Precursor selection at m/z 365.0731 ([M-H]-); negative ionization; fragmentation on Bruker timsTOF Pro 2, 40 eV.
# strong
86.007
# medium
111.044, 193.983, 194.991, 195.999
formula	C17H19ClN2O3S
smiles	O=C(O)CC1(NCc2csc(-c3ccc(Cl)cc3)n2)CCOCC1
